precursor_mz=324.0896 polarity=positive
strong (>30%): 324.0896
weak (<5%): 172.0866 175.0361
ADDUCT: [M+H]+
CANDIDATE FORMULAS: C18H14ClN3O (-0.7 ppm), C11H13F4N5S (-1.4 ppm), C11H11ClFN9 (+4.1 ppm); 31 CHNOPSFCl formulas within 5 ppm
FORMULA: C18H14ClN3O
GROUPS: amide; benzene ring; pyrimidine; aryl chloride
SMILES: O=C(Cc1ccc(Cl)cc1)Nc1cnc(-c2ccccc2)nc1
INSTRUMENT: Orbitrap ID-X
COLLISION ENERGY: NCE 20%
